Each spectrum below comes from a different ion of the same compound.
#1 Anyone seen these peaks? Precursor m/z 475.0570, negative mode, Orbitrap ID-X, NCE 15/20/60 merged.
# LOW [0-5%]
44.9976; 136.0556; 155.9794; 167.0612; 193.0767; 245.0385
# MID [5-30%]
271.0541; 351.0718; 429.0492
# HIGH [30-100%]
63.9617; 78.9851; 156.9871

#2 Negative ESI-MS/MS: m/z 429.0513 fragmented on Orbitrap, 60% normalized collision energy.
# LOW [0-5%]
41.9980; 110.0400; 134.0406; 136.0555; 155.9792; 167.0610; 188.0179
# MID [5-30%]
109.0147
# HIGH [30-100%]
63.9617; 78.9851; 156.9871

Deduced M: 430.0588 from 475.0570 as [M+HCOO]-, 430.0586 from 429.0513 as [M-H]-.
{"formula": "C18H20ClFN2O3S2", "smiles": "CS(=O)(=O)N(CC(=O)NCCSCc1cccc(Cl)c1)c1ccc(F)cc1"}
